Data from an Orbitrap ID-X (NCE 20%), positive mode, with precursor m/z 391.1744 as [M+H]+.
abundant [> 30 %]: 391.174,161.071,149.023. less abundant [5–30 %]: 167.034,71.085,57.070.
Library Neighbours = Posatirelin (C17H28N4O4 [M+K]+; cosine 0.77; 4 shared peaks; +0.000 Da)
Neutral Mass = 390.1667
Candidate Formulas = C20H21F3N4O (+1.0 ppm), C19H32Cl2N2S (+2.0 ppm), C12H28F2N6O2S2 (-3.1 ppm); 60 CHNOPSFCl formulas within 5 ppm
Formula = C20H21F3N4O
Class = Diazinanes / Piperazines
Name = Flibanserin
Smiles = O=c1[nH]c2ccccc2n1CCN1CCN(c2cccc(C(F)(F)F)c2)CC1
